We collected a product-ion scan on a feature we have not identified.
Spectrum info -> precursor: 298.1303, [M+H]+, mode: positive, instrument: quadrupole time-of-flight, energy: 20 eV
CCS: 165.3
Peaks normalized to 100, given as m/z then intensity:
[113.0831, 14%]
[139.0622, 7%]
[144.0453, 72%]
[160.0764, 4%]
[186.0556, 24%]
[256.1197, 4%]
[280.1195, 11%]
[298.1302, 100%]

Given [M+H]+, one obtains M = 298.1303 - 1.0073 = 297.1230 Da.
Candidates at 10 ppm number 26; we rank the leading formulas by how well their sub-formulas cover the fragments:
C15H15N5O2 +1.5 ppm, 100%
C12H16FN5O3 -2.3 ppm, 100%
C7H17ClFN9O +0.5 ppm, 95%
C8H20N5O5P +9.5 ppm, 95%
C9H21Cl2N7 -1.8 ppm, 92%
Tied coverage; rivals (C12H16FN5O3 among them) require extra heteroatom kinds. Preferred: C15H15N5O2, +1.5 ppm, RDBE 11.
Sub-formulas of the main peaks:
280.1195 C15H14N5O+, loss of water (H2O)
256.1197 C13H14N5O+, loss of C2H2O
186.0556 C11H8NO2+, loss of C4H8N4
160.0764 C10H10NO+, loss of C5H6N4O
144.0453 C9H6NO+, loss of C6H10N4O
139.0622 C5H7N4O+, loss of C10H9NO
113.0831 C4H9N4+, loss of C11H7NO2
Proposed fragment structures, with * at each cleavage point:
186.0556 *C(=O)c1c(-c2ccccc2)noc1C
160.0764 *c1c(-c2ccccc2)noc1C
144.0453 *c1onc(-c2ccccc2)c1*
139.0622 *C(=O)Nc1nnc(C)n1C
Assigned: N-(4,5-dimethyl-4H-1,2,4-triazol-3-yl)-5-methyl-3-phenyl-1,2-oxazole-4-carboxamide / C15H15N5O2 / Cc1onc(-c2ccccc2)c1C(=O)Nc1nnc(C)n1C
